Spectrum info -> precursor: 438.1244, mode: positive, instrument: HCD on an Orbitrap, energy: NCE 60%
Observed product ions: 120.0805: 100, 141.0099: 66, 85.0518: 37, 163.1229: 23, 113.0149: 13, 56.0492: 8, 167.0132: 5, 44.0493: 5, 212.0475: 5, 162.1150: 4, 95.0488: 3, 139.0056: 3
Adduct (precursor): [M+H]+. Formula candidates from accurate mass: C20H24ClN3O4S (-1.1 ppm), C13H18ClF6N7O (+1.3 ppm), C23H17F2N3O4 (-3.6 ppm), C24H15F4N3O (+4.6 ppm); 122 CHNOPSFCl formulas within 5 ppm. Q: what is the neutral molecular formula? C20H24ClN3O4S. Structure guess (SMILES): O=C(COc1ccc(Cl)cc1)NCCS(=O)(=O)N1CCN(c2ccccc2)CC1.
